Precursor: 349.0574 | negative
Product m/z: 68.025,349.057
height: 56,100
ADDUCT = [M-H]-
FORMULA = C15H12F2N4O2S
FRAGMENTS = 68.025 C2H2N3-
SMILES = O=S(=O)(Nc1ccc(Cn2cncn2)cc1)c1cc(F)cc(F)c1
NAME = 3,5-DIFLUORO-N-{4-[(1H-1,2,4-TRIAZOL-1-YL)METHYL]PHENYL}BENZENE-1-SULFONAMIDE
INSTRUMENT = Orbitrap ID-X
COLLISION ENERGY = NCE 20%
